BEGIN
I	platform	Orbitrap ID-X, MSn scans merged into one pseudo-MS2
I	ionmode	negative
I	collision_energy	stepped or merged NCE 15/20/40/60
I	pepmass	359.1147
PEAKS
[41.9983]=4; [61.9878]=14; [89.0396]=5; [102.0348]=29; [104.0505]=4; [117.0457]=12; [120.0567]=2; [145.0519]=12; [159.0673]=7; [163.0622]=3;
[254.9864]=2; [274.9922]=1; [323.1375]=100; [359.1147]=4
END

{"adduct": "[M+Cl]-", "formula": "C15H16N8O", "smiles": "O=C(Cn1nnc(-c2ccccc2)n1)NC1CCc2ncnn2C1"}
